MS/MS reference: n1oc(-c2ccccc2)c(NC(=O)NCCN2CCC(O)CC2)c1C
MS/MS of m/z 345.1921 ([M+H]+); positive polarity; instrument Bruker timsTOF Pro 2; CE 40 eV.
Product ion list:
strong (>30%): 244.1087 [C13H14N3O2+] 175.0873 [C10H11N2O+]
medium (5-30%): 203.0822 [C11H11N2O2+] 171.1139 [C8H15N2O2+] 153.1034 [C8H13N2O+] 132.0818 [C9H10N+] 132.0454 128.1077 [C7H14NO+] 105.0710 105.0344 104.0504
weak (<5%): 201.0666 [C11H9N2O2+] 158.0603 [C10H8NO+] 145.1341 [C7H17N2O+] 130.0657 [C9H8N+] 125.0353 [C5H5N2O2+]
Collision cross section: 185.2
